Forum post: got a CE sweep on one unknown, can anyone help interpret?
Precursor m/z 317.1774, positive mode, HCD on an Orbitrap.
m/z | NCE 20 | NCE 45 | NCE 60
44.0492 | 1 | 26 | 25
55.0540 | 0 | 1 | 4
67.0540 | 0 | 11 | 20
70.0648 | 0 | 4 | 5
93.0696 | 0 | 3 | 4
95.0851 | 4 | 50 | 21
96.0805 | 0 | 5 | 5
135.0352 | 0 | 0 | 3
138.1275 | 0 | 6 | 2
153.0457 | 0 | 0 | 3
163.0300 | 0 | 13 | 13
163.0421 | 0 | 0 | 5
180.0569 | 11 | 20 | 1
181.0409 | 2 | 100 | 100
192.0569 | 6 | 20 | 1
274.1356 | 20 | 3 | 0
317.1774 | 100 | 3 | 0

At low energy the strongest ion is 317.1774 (C17H22FN4O+), but at high energy 181.0409 (C11H5N2O+) outgrows it.
adduct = [M+H]+
fragments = 274.1356 C15H17FN3O+, 181.0409 C11H5N2O+, 163.0300 C8H4FN2O+, 67.0540 C5H7+, 44.0492 C2H6N+
formula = C17H21FN4O
smiles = CN1CCC2(CCCN2C(=O)c2cc(F)cc3[nH]cnc23)CC1
